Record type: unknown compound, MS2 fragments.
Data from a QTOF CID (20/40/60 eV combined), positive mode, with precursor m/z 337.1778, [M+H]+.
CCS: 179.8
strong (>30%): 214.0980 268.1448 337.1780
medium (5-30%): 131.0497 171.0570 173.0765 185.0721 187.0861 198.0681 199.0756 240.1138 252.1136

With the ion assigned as [M+H]+, the free molecule has mass 337.1778 - 1.0073 = 336.1705.
Q: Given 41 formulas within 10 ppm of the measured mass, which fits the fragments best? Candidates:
C10H22ClFN10 +1.1 ppm, 96%
C15H21FN6O2 -1.4 ppm, 91%
C18H20N6O +2.0 ppm, 96%
C10H24N8O3S +3.9 ppm, 91%
Tie-break: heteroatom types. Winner C18H20N6O (+2.0 ppm, RDBE 12); runner-up C10H22ClFN10 needs more element kinds.
MS2 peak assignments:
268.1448 C16H18N3O+, loss of C2H3N3
252.1136 C15H14N3O+, loss of C3H7N3
240.1138 C14H14N3O+, loss of C4H7N3
214.0980 C12H12N3O+, loss of C6H9N3
198.0681 C11H8N3O+, loss of C7H13N3
187.0861 C11H11N2O+, loss of C7H10N4
185.0721 C11H9N2O+, loss of C7H12N4
Matched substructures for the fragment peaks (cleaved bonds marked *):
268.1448 *C1CCN(c2ccc(-c3ccccc3OC)nn2)CC1
252.1136 *Oc1ccccc1-c1ccc(N2CCC(*)CC2)nn1
198.0681 *N(*)c1ccc(-c2ccccc2OC)nn1
187.0861 *c1ccc(-c2ccccc2OC)nn1
Name: 3-(2-methoxyphenyl)-6-[4-(1H-1,2,3-triazol-1-yl)piperidin-1-yl]pyridazine; Formula: C18H20N6O; SMILES: COc1ccccc1-c1ccc(N2CCC(n3ccnn3)CC2)nn1
